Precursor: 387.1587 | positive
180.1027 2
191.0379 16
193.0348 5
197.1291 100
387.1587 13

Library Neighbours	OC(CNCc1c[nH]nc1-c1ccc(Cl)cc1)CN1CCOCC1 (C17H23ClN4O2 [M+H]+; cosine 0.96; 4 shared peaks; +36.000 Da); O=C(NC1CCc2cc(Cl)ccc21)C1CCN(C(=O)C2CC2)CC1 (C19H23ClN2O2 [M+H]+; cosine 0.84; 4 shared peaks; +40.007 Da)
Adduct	[M+H]+
Candidate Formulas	C20H23ClN4O2 (+1.2 ppm), C12H28Cl2N8S (-5.3 ppm), C23H27FS2 (-6.2 ppm); 112 CHNOPSFCl formulas within 10 ppm
Formula	C20H23ClN4O2
Fragments	197.1291 C10H17N2O2+; 191.0379 C10H8ClN2+
Groups	imide, secondary amine, benzene ring, pyrazole, aryl chloride
Smiles	O=C1CCC(=O)N1C1CCC(NCc2c[nH]nc2-c2cccc(Cl)c2)CC1
Name	1-[4-({[3-(3-chlorophenyl)-1H-pyrazol-4-yl]methyl}amino)cyclohexyl]pyrrolidine-2,5-dione
Instrument	Bruker timsTOF Pro 2
Collision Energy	20 eV
Ccs	191.4
